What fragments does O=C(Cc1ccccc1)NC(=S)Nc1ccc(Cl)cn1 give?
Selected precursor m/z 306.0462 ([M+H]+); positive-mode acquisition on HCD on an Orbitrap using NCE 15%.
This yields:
strong (>30%): 170.9787 188.0053
medium (5-30%): 136.0762 [C8H10NO+] 306.0481
weak (<5%): 145.9832
